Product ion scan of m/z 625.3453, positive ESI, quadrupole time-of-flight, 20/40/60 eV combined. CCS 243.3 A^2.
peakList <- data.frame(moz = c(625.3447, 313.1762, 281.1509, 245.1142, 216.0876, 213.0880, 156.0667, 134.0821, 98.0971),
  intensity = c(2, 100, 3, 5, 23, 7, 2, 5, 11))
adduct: [2M+H]+
formula: C15H24N2O5
fragments: 313.1762 C15H25N2O5+, 245.1142 C10H17N2O5+, 216.0876 C9H14NO5+, 213.0880 C9H13N2O4+, 98.0971 C6H12N+
name: 2-[1-(1-cyclopentyl-5-oxopyrrolidin-3-yl)-N-(2-methoxyethyl)formamido]acetic acid
smiles: COCCN(CC(=O)O)C(=O)C1CC(=O)N(C2CCCC2)C1
